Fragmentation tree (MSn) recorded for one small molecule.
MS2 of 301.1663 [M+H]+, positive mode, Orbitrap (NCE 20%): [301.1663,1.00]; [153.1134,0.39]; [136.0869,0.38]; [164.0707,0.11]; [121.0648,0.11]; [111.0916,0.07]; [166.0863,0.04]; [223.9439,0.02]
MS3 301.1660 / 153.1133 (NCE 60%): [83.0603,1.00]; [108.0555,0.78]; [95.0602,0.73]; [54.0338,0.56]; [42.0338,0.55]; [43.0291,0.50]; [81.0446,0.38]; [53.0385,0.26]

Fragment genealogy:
C16H21N4O2+, minus C9H8O2 gives C7H13N4+
- Formula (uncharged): C16H20N4O2
- Canonical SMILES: CCn1ncc(C=NNC(=O)Cc2ccc(OC)cc2)c1C
